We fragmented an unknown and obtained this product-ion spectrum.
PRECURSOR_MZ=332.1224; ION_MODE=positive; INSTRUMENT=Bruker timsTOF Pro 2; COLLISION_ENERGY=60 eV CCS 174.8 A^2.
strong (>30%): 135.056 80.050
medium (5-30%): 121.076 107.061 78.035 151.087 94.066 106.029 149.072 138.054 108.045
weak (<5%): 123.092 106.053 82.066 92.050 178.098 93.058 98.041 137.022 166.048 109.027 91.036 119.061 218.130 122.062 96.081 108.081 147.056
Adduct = [M+H]+
Formula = C14H16F3N3O3
Groups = carboxylic acid; amide; aniline nitrogen; pyridine; pyrrolidine; trifluoromethyl
Smiles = C1(C(=O)O)CN(C(=O)c2ccc(N(C)C)nc2)CC1C(F)(F)F
Name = (3S,4S)-1-[6-(dimethylamino)pyridine-3-carbonyl]-4-(trifluoromethyl)pyrrolidine-3-carboxylic acid
